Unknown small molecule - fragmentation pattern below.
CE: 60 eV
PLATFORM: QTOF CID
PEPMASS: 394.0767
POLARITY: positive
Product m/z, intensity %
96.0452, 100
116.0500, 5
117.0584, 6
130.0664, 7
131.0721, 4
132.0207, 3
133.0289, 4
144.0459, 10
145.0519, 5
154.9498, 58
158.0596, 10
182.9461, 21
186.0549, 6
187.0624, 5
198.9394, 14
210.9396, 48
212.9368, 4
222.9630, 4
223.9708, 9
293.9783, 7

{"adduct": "[M+H]+", "formula": "C17H20BrN3O3", "groups": "amide; secondary amine; benzene ring; pyrrolidine; aryl bromide", "name": "3-bromo-N-methyl-4-[(5-methyl-1,2-oxazol-3-yl)methoxy]-N-(pyrrolidin-3-yl)benzamide", "smiles": "n1oc(C)cc1COc1ccc(C(=O)N(C)C2CCNC2)cc1Br"}
